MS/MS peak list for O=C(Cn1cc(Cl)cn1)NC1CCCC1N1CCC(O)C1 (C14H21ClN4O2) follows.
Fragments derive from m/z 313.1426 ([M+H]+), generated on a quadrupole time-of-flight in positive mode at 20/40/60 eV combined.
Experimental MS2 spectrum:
67.054:18 "C5H7+"
84.081:22 "C5H10N+"
115.006:58 "C4H4ClN2+"
160.027:21 "C5H7ClN3O+"
226.074:57 "C10H13ClN3O+"
313.143:100 "C14H22ClN4O2+"
CCS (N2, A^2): 174.6
